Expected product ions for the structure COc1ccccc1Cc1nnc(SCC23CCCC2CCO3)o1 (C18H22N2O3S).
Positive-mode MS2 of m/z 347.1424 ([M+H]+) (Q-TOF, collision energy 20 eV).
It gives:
        m/z  norm. int.
-----------------------
     79.055           3
     81.071           5
     97.102           3
    107.086           8
    121.065           5
    125.097          59
    223.054         100
    347.143          50
Ion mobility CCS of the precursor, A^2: 183.7
